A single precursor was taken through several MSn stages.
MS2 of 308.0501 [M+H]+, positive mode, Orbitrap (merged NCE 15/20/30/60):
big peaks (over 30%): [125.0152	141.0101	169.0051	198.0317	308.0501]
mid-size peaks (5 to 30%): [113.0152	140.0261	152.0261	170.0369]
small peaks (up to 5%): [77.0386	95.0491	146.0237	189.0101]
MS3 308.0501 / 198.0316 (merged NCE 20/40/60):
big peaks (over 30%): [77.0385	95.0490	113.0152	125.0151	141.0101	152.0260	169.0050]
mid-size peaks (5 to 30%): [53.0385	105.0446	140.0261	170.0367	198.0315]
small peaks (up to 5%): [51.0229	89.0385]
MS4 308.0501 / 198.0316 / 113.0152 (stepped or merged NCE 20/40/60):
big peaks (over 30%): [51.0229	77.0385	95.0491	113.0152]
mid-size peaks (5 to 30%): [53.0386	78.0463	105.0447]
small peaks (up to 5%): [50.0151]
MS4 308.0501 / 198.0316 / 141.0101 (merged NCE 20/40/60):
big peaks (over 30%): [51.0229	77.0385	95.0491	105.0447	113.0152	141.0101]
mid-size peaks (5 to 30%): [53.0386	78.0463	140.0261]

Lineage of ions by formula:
C15H15ClNO2S+, minus C6H6S gives C9H9ClNO2+, minus C3H3NO2 gives C6H6Cl+
C15H15ClNO2S+, minus C6H6S gives C9H9ClNO2+, minus C2H3NO gives C7H6ClO+
- Give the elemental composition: C15H14ClNO2S
- Give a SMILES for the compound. O=C(O)C(c1ccccc1Cl)N1CCc2sccc2C1
- Title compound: clopidogrel carboxylic acid
